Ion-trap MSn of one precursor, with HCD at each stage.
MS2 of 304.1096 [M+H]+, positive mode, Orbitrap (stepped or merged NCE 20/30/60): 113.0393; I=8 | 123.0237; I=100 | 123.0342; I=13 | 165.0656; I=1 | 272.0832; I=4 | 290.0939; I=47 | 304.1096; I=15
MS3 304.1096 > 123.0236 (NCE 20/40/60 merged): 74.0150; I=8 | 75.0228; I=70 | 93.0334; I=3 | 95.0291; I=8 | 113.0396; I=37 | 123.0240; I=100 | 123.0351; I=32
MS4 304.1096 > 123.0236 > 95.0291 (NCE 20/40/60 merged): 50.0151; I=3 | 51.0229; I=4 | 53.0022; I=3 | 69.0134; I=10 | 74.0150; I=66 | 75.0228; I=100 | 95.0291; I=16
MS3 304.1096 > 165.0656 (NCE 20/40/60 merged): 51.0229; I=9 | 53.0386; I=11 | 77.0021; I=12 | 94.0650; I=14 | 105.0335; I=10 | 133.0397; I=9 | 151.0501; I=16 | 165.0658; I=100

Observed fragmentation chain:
C15H15FN3O3+ -(C8H11N3O2)-> C7H4FO+ -(CO)-> C6H4F+
C15H15FN3O3+ -(C7H6FNO)-> C8H9N2O2+
Which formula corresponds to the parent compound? C15H14FN3O3. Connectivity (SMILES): COC(=O)c1n[nH]c2c1CN(C(=O)c1ccccc1F)CC2.
